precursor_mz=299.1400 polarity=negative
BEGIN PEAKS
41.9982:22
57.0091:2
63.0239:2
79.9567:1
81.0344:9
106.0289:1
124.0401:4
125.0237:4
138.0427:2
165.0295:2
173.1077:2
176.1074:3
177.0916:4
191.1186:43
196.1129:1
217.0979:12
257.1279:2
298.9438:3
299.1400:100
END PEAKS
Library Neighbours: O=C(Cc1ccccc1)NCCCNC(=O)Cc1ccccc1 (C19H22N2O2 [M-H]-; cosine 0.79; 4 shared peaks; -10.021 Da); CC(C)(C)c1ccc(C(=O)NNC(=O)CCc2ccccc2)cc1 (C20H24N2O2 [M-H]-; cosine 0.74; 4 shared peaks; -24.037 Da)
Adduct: [M-H]-
Formula: C17H20N2O3
Fragments: 217.0979 C12H13N2O2-, 191.1186 C11H15N2O-, 124.0401 C6H6NO2-, 81.0344 C5H5O-, 41.9982 CNO-
Diagnostic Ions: 41.9982 = cyanate
Rdbe: 9
Groups: amide, benzene ring, furan
Smiles: c1cc(C(C)(C)C)ccc1C(=O)NNC(=O)c1ccoc1C
Name: N'-(4-tert-butylbenzoyl)-2-methyl-3-furohydrazide
Instrument: Orbitrap ID-X, MSn scans merged into one pseudo-MS2
Collision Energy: merged NCE 20/40/45/60
